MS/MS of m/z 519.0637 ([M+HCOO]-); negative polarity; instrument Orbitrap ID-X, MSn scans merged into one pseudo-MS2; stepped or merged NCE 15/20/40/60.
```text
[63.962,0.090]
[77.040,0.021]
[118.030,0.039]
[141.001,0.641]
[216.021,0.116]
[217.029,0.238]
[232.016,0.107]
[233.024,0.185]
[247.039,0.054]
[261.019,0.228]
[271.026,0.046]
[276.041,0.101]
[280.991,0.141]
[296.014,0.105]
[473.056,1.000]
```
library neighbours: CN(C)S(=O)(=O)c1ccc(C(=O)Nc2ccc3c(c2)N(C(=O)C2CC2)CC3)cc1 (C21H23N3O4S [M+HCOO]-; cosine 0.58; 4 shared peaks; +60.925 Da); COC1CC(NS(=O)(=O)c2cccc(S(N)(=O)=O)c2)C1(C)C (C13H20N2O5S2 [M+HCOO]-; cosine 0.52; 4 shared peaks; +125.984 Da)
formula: C22H19ClN2O6S
precursor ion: C23H20ClN2O8S-
fragments: 473.056 C22H18ClN2O6S-, 296.014 C13H11ClNO3S-, 141.001 C6H5O2S-
smiles: COc1ccc(Cl)cc1N(CC(=O)Nc1ccc2c(c1)OCO2)S(=O)(=O)c1ccccc1
